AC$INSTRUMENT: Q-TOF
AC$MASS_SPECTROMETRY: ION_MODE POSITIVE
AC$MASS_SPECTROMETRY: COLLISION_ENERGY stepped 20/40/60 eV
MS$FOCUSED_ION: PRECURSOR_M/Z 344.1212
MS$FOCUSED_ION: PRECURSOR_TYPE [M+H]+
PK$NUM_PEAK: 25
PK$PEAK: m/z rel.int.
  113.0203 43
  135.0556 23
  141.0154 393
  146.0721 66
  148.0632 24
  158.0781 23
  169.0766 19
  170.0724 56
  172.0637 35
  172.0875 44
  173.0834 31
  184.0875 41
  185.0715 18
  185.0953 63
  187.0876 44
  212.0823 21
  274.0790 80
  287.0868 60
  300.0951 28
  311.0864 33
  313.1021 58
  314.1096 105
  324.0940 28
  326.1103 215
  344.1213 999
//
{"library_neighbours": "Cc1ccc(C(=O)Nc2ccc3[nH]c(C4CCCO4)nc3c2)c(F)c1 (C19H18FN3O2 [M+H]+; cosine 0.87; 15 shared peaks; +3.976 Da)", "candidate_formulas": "C20H19ClFNO (0.0 ppm), C13H27ClNO3PS (+0.4 ppm), C18H15F2N3O2 (+2.0 ppm), C8H16F3N9OS (-3.3 ppm), C13H24ClFNO4P (+6.9 ppm); 72 CHNOPSFCl formulas within 10 ppm", "formula": "C18H15F2N3O2", "fragments": "326.1103 C18H14F2N3O+, 314.1096 C17H14F2N3O+, 313.1021 C17H13F2N3O+, 274.0790 C14H10F2N3O+, 141.0154 C7H3F2O+", "rdbe": "12", "smiles": "O=C(Nc1ccc2[nH]c(C3CCCO3)nc2c1)c1c(F)cccc1F"}
